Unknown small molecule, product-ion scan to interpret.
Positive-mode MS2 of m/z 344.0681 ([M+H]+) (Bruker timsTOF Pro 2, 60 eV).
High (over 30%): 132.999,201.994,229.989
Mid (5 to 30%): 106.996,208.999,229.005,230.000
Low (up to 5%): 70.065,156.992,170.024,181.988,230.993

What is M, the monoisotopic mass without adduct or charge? 343.0602
Formula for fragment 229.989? C9H3F3NOS+
Based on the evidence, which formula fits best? C14H12F3N3O2S
What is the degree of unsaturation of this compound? 9
Which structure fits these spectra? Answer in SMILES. CC1C(=O)NCCN1C(=O)c1cccc2sc(C(F)(F)F)nc12
